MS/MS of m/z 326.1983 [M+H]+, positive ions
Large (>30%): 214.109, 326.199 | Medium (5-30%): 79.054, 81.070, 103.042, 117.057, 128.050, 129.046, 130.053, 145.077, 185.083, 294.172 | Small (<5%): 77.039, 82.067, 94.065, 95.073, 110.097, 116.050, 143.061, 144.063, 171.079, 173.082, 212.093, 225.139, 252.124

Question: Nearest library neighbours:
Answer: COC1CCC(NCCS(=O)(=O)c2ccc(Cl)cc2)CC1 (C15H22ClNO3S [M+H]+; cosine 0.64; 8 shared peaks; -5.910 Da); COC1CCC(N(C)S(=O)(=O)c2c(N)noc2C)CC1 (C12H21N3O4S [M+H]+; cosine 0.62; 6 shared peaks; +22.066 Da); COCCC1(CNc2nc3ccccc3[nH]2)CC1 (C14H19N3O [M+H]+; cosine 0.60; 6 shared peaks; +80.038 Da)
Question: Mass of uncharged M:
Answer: 325.1903
Question: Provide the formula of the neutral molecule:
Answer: C18H23N5O
Question: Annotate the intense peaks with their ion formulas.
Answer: 294.172 C17H20N5+, 214.109 C11H12N5+, 212.093 C11H10N5+, 185.083 C10H9N4+, 110.097 C7H12N+, 94.065 C6H8N+, 81.070 C6H9+, 79.054 C6H7+
Question: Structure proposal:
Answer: COC1CCC(N(C)c2nn3c(C)nnc3c3ccccc23)CC1
Question: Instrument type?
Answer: Bruker timsTOF Pro 2
Question: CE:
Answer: 20/40/60 eV combined
Question: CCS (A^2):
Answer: 181.3
